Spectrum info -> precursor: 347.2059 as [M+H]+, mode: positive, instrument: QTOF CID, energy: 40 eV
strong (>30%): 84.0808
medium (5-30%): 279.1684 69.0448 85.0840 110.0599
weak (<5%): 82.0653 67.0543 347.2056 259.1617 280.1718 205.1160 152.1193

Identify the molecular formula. C16H25F3N4O
Give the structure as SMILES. CC(C)(C)CC(NC(=O)N1CCC(n2ccnc2)CC1)C(F)(F)F
